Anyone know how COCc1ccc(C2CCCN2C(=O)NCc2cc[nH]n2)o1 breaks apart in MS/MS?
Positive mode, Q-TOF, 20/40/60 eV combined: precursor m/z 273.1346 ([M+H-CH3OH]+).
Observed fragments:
strong (>30%): 176.071 [C10H10NO2+] 133.065 [C9H9O+]
medium (5-30%): 193.098 [C10H13N2O2+] 107.050 [C7H7O+] 105.071 [C8H9+] 91.055 [C7H7+] 81.045 [C4H5N2+] 77.039 [C6H5+]
Collision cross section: 154.1
